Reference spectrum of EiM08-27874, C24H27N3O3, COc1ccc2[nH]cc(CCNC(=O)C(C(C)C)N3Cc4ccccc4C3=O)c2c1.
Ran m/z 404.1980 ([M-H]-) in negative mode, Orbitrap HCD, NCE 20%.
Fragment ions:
[(138.0551 0.03), (231.1122 0.20), (389.1727 0.07), (404.1963 1.00)]
